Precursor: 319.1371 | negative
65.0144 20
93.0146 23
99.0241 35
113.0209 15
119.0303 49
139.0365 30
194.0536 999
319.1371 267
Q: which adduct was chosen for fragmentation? [M-H]-
Formula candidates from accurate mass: C16H18F2N4O (-1.5 ppm), C11H21FN6O2S (+4.1 ppm), C11H16N10O2 (-4.4 ppm); 19 CHNOPSFCl formulas within 5 ppm
What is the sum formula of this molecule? C16H18F2N4O
Q: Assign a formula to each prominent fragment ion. 194.0536 C9H6F2N3-
Compute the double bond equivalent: 9
Output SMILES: O=C(CCC1CCNC1)Nc1cc(-c2cc(F)cc(F)c2)[nH]n1
Instrument: Orbitrap ID-X, MSn scans merged into one pseudo-MS2
Collision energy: stepped or merged NCE 20/40/45/60
